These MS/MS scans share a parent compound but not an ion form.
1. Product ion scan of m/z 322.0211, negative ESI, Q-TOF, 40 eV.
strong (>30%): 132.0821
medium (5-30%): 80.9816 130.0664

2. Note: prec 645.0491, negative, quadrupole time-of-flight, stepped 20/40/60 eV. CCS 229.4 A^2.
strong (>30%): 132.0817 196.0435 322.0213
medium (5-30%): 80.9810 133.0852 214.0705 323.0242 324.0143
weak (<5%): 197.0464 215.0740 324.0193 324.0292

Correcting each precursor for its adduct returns 323.0284 from 322.0211 as [M-H]-; 323.0282 from 645.0491 as [2M-H]-.
Formula: C14H13NO4S2
Fragments: from the [M-H]- precursor, 132.0821 C9H10N-, 130.0664 C9H8N-, 80.9816 C4HS-
Smiles: CC1CN(S(=O)(=O)c2cc(C(=O)O)cs2)c2ccccc21
